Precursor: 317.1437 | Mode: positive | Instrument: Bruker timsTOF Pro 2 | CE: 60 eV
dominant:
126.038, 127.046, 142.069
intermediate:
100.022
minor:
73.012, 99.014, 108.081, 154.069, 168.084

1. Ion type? [M+H]+
2. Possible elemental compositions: C16H20N4OS (+2.0 ppm), C14H27Cl2FO2 (-2.5 ppm), C12H25FO6S (+2.6 ppm), C13H18F2N4O3 (+5.5 ppm); 43 CHNOPSFCl formulas within 10 ppm
3. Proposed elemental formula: C16H20N4OS
4. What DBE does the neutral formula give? 9
5. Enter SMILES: C(C)(C)c1nc(C)c(C(C)N(C)C(=O)c2cc(C#N)c[nH]2)s1
